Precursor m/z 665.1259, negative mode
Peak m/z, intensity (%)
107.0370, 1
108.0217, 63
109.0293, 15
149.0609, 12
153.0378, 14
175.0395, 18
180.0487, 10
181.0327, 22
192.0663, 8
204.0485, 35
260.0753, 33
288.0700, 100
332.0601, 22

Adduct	[2M-H]-
Neutral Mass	333.0671
Formula	C16H15NO5S
Precursor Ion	C32H29N2O10S2-
Smiles	CC1Oc2ccccc2OC1C(=O)NCc1ccc(C(=O)O)s1
Instrument	Bruker timsTOF Pro 2
Collision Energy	40 eV
Ccs	245.0
